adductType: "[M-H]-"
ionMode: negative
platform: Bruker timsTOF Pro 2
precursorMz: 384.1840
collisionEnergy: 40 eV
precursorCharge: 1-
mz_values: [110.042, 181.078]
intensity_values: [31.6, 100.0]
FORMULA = C20H24FN5O2
FRAGMENTS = 181.078 C9H10FN2O-; 110.042 C6H5FN-
RDBE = 11
NAME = 3-[1-(2-cyanoethyl)-3,5-dimethyl-1H-pyrazol-4-yl]-N-{[(3-fluorophenyl)carbamoyl]methyl}-N-methylpropanamide
SMILES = N(C(=O)CN(C)C(=O)CCc1c(C)nn(CCC#N)c1C)c1cccc(F)c1
